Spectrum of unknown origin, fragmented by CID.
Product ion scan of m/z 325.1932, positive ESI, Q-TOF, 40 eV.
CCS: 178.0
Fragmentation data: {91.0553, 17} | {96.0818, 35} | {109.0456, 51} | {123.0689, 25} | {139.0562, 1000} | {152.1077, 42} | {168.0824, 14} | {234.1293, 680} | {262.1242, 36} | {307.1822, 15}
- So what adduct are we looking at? [M+H]+
- Formula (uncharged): C17H25FN2O3
- Any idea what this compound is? 2-{1-[(3-fluoro-5-methoxyphenyl)methyl]-3-hydroxypiperidin-3-yl}-N,N-dimethylacetamide
- Which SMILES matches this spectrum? COc1cc(F)cc(CN2CCCC(O)(CC(=O)N(C)C)C2)c1
